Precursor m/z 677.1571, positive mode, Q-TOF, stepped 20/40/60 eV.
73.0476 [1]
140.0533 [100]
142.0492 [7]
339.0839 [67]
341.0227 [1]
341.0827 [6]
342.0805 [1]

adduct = [2M+H]+
formula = C15H18N2O3S2
smiles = Cc1csc(C(C)(C)NC(=O)c2cccc(S(C)(=O)=O)c2)n1
name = 3-methanesulfonyl-N-[2-(4-methyl-1,3-thiazol-2-yl)propan-2-yl]benzamide
